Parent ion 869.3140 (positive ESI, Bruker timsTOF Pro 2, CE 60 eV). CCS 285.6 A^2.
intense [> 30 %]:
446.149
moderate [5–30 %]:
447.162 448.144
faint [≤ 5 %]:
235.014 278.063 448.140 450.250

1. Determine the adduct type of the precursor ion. [2M+Na]+
2. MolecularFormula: C23H25N3O3S
3. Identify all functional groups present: sulfonamide; urea; benzene ring
4. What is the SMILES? c1cccc(C(CCNC(=O)NCc2cccc(S(N)(=O)=O)c2)c2ccccc2)c1
